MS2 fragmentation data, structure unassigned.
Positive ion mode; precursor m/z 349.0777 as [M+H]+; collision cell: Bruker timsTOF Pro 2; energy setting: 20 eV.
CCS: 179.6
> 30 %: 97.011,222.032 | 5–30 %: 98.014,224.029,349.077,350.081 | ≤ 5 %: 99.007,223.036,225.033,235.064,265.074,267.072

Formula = C17H17ClN2O2S
Name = 4-chloro-N-methyl-3-(2-oxopyrrolidin-1-yl)-N-[(thiophen-3-yl)methyl]benzamide
Smiles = CN(Cc1ccsc1)C(=O)c1ccc(Cl)c(N2CCCC2=O)c1
